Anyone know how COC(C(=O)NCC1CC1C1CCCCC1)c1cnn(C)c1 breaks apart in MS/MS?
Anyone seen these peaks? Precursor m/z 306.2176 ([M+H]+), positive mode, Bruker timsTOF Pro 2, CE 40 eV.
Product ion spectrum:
95.061 : 100 | 111.055 : 66 | 217.171 : 55 | 110.072 : 45 | 306.218 : 44 | 95.086 : 34 | 121.077 : 29 | 81.070 : 20 | 123.056 : 18 | 135.092 : 16 | 107.061 : 12 | 133.077 : 11 | 125.071 : 11 | 147.093 : 10 | 83.061 : 10 | 79.055 : 10 | 138.066 : 10 | 93.070 : 9 | 150.103 : 8 | 246.198 : 8
Ion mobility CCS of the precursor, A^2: 183.6
